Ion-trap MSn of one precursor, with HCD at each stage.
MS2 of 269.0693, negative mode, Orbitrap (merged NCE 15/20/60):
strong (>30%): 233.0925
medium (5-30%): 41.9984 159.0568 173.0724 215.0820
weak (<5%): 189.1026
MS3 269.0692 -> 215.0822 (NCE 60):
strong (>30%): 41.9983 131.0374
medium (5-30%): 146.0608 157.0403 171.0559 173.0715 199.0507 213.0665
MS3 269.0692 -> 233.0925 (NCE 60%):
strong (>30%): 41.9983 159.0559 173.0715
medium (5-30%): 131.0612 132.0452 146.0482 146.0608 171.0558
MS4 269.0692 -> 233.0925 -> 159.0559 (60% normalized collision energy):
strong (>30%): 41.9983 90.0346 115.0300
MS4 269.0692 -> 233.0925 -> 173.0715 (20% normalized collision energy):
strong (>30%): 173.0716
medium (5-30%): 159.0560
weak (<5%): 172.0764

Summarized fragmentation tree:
C12H14ClN2O3- -(ClH3O)-> C12H11N2O2-
C12H14ClN2O3- -(ClH)-> C12H13N2O3- -(C3H6O2)-> C9H7N2O-
C12H14ClN2O3- -(ClH)-> C12H13N2O3- -(C2H4O2)-> C10H9N2O-
adduct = [M+Cl]-
formula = C12H14N2O3
smiles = Cc1nc2onc(C)c2c(C)c1CCC(=O)O
